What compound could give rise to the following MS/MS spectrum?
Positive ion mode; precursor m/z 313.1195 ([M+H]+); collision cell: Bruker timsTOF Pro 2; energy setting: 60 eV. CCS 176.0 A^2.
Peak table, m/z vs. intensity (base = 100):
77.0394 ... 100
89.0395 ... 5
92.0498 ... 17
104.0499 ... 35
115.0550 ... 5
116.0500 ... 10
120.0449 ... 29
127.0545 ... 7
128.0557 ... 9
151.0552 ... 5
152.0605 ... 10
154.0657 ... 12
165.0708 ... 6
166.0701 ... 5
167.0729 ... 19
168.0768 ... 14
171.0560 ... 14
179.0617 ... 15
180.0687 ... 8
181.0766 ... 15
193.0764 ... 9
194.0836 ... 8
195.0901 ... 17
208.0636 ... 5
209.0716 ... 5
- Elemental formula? C17H16N2O4
- Assigned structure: Cc1ccc(-c2nn(-c3ccccc3)cc2C(=O)OCCO)o1
